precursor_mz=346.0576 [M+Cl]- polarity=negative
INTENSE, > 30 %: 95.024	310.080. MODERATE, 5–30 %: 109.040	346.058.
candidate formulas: C14H12F3N3O2 (+0.1 ppm), C10H18ClN3O6 (-0.7 ppm), C8H18Cl2F3N5 (-3.0 ppm); 26 CHNOPSFCl formulas within 5 ppm
formula: C14H12F3N3O2
precursor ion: C14H12ClF3N3O2-
groups: amide; methoxy; benzene ring; pyrimidine; trifluoromethyl
name: 2-METHOXY-N-{[2-(TRIFLUOROMETHYL)PHENYL]METHYL}PYRIMIDINE-5-CARBOXAMIDE
smiles: COc1ncc(C(=O)NCc2ccccc2C(F)(F)F)cn1
instrument: Orbitrap ID-X
collision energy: stepped or merged NCE 15/20/60
